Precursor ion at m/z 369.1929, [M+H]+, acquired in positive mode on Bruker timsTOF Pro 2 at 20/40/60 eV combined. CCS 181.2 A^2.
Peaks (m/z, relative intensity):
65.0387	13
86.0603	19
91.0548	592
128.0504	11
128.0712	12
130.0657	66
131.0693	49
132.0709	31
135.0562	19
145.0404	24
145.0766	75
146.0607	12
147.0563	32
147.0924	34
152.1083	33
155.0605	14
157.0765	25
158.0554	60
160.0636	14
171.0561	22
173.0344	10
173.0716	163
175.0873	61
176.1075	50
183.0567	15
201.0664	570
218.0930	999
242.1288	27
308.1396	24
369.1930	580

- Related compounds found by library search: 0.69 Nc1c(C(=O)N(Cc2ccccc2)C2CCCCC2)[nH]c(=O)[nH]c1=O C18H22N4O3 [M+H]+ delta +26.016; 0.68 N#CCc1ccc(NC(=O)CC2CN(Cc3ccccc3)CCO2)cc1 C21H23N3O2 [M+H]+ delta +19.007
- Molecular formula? C20H24N4O3
- Product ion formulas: 218.0930 C11H12N3O2+; 201.0664 C11H9N2O2+; 176.1075 C11H14NO+; 175.0873 C10H11N2O+; 173.0716 C10H9N2O+; 145.0766 C9H9N2+; 130.0657 C9H8N+; 91.0548 C7H7+
- functional_groups: amide, tertiary amine, urea, benzene ring, morpholine
- Translate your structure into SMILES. NC(=O)Nc1cccc(NC(=O)CC2CN(Cc3ccccc3)CCO2)c1
